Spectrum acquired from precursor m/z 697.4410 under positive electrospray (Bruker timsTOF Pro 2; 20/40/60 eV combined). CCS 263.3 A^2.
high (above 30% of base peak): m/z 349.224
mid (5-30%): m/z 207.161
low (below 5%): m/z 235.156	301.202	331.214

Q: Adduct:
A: [2M+H]+
Q: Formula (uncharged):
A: C18H28N4O3
Q: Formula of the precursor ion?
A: C36H57N8O6+
Q: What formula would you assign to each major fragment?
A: 349.224 C18H29N4O3+; 207.161 C11H19N4+
Q: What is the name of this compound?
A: 2-hydroxy-2-(oxan-4-yl)-1-(4-{5H,6H,7H,8H-[1,2,4]triazolo[4,3-a]pyridin-3-yl}piperidin-1-yl)ethan-1-one
Q: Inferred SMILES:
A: O=C(C(O)C1CCOCC1)N1CCC(c2nnc3n2CCCC3)CC1
